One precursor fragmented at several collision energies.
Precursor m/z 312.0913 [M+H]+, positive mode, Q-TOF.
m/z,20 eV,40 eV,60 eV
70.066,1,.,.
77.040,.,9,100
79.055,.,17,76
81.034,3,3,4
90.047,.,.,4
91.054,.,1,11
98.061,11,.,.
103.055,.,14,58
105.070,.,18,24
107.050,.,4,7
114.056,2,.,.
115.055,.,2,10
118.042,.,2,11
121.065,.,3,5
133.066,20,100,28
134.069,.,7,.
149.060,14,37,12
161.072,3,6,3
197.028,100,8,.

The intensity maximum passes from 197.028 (C9H9O3S+) at low energy to 77.040 (C6H5+) at high energy.
1. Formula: C14H17NO5S
2. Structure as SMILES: CC1Cc2cc(S(=O)(=O)NC3CC(C(=O)O)C3)ccc2O1
